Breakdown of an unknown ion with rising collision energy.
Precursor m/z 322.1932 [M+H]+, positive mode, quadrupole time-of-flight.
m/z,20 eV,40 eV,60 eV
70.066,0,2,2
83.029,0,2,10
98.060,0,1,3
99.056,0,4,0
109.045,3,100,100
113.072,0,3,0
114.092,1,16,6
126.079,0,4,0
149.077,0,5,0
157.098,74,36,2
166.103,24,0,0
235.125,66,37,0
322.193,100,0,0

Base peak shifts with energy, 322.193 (C17H25FN3O2+) first, then 109.045 (C7H6F+) at the top of the ramp.
- Label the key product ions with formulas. 235.125 C13H16FN2O+; 166.103 C10H13FN+; 157.098 C7H13N2O2+; 114.092 C6H12NO+; 109.045 C7H6F+
- Anyone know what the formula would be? C17H24FN3O2
- Resolved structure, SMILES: O=C(NCCN1CCOCC1)N(Cc1ccccc1F)C1CC1
